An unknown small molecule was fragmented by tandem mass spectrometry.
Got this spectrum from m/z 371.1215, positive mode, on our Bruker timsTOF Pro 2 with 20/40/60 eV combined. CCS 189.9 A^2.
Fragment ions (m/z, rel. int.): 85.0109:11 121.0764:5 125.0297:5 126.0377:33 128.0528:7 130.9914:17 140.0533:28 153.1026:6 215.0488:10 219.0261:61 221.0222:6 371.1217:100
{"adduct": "[M+H]+", "neutral_mass": "370.1133", "precursor_ion": "C15H23N4O3S2+", "fragments": "215.0488 C8H11N2O3S+, 140.0533 C7H10NS+, 130.9914 C3H3N2O2S+, 128.0528 C6H10NS+, 126.0377 C6H8NS+", "formula": "C15H22N4O3S2", "rdbe": "7", "groups": "sulfonamide, pyrazole, thiazole", "smiles": "CCc1nc(CCNS(=O)(=O)c2cnn(C3CCOCC3)c2)cs1"}
